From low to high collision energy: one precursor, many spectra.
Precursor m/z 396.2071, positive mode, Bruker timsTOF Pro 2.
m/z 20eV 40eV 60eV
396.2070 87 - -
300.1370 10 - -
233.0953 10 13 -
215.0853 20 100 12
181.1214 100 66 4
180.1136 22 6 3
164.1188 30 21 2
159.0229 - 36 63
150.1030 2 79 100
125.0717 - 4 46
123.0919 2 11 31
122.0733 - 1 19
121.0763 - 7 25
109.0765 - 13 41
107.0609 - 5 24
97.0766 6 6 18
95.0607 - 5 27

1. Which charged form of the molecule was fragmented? [M+H]+
2. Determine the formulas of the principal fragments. 180.1136 C9H14N3O+; 164.1188 C9H14N3+; 150.1030 C8H12N3+; 125.0717 C6H9N2O+; 123.0919 C7H11N2+; 121.0763 C7H9N2+; 109.0765 C6H9N2+; 107.0609 C6H7N2+
3. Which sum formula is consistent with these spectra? C18H29N5O3S
4. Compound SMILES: CCn1cc(C2CN(S(=O)(=O)c3c(C)nn(CC(C)C)c3C)CCO2)cn1
5. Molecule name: 4-{[3,5-dimethyl-1-(2-methylpropyl)-1H-pyrazol-4-yl]sulfonyl}-2-(1-ethyl-1H-pyrazol-4-yl)morpholine
